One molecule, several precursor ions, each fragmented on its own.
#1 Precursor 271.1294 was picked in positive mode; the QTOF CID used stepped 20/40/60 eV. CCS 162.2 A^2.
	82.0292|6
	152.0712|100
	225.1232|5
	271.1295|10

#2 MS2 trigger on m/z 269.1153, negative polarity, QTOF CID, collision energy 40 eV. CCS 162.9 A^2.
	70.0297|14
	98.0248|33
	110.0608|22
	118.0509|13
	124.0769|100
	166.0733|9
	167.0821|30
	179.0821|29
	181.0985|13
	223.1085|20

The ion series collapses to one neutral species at 270.1221 from 271.1294 as [M+H]+; 270.1226 from 269.1153 as [M-H]-.
Neutral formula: C12H18N2O5
What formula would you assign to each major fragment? from the [M-H]- precursor, 179.0821 C9H11N2O2-, 167.0821 C8H11N2O2-, 124.0769 C7H10NO-, 110.0608 C6H8NO-, 98.0248 C4H4NO2-
In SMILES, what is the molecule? Cc1noc(C(C)C)c1C(=O)NCC(C)(O)C(=O)O
What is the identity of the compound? 2-hydroxy-2-methyl-3-{[3-methyl-5-(propan-2-yl)-1,2-oxazol-4-yl]formamido}propanoic acid
